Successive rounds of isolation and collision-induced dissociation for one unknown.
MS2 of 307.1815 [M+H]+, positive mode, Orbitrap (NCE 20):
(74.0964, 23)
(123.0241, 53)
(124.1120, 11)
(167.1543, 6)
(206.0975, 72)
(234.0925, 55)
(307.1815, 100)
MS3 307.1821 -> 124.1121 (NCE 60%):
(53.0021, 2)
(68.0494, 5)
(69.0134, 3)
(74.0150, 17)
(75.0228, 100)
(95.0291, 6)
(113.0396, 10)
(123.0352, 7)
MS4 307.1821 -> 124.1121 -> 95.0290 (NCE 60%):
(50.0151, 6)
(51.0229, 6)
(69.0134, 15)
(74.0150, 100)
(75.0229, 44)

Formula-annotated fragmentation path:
C17H24FN2O2+ -(C9H10FNO2)-> C8H14N+
formula: C17H23FN2O2
smiles: CCCCNC(=O)C1CCN(C(=O)c2ccccc2F)CC1
name: N-butyl-1-(2-fluorobenzoyl)piperidine-4-carboxamide
